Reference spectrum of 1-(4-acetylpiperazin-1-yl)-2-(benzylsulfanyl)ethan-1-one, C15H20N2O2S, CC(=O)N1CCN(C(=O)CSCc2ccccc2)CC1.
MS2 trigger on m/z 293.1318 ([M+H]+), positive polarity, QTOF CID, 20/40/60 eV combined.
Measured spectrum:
mz,intensity
87.093,4
91.055,100
129.103,12
251.122,6
293.133,12
